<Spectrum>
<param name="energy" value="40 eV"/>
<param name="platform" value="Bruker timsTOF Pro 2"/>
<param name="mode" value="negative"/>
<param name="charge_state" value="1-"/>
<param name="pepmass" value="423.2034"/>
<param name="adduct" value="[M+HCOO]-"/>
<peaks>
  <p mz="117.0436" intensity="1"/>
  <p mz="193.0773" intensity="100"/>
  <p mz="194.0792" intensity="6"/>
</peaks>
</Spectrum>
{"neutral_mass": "378.2056", "formula": "C22H26N4O2", "smiles": "CC(c1ccc(-n2cnc3ccccc32)cc1)N(C)C(=O)NC1CCOCC1"}
